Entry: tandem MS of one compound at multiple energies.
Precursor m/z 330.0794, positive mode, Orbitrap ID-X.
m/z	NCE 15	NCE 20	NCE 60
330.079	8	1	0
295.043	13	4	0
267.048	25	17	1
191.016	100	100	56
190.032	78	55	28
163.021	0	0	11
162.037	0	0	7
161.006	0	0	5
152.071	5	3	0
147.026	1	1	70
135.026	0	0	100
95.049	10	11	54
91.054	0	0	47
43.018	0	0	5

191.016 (C10H7O2S+) is most intense at low collision energy but is overtaken by 135.026 (C8H7S+) at high collision energy.
Question: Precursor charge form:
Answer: [M+H]+
Question: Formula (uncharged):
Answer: C17H15NO4S
Question: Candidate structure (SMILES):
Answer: Cc1ccc(CC(=O)NCc2c(C(=O)O)sc3ccccc23)o1
